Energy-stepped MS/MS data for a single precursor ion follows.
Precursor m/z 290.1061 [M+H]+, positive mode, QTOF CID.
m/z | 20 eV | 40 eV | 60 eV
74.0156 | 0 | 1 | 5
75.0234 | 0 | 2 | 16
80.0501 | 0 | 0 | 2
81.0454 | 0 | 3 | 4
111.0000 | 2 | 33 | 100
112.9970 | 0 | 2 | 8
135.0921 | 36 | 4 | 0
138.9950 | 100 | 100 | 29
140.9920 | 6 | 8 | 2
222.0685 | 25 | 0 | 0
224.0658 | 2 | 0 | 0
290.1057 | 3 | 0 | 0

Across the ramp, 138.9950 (C7H4ClO+) is the base peak at the low end and 111.0000 (C6H4Cl+) at the high end.
Propose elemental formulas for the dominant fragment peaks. 222.0685 C12H13ClNO+, 138.9950 C7H4ClO+, 135.0921 C8H11N2+, 111.0000 C6H4Cl+, 75.0234 C6H3+
What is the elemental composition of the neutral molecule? C15H16ClN3O
Best-matching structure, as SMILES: O=C(c1ccc(Cl)cc1)N1CCCCC1c1cn[nH]c1
